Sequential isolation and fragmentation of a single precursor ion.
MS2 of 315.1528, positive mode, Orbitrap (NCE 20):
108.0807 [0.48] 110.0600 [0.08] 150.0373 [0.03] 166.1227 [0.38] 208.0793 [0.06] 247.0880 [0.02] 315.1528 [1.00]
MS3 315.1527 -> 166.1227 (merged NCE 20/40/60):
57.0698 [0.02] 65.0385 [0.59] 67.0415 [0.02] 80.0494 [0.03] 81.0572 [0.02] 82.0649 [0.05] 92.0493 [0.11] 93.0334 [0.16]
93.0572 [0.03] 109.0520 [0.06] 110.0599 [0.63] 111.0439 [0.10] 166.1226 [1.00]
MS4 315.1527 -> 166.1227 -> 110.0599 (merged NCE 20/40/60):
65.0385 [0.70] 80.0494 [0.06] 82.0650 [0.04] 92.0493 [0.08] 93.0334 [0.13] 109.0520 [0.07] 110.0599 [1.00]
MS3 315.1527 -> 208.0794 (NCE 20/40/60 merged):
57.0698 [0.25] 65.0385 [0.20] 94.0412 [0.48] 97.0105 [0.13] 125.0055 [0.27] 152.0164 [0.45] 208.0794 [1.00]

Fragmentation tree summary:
C18H23N2OS+ -(C8H7NS)-> C10H16NO+ -(C4H8)-> C6H8NO+
C18H23N2OS+ -(C7H9N)-> C11H14NOS+
Name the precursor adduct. [M+H]+
Identify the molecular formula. C18H22N2OS
Structure, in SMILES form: CCCCOc1ccc(NC(=S)Nc2ccc(C)cc2)cc1
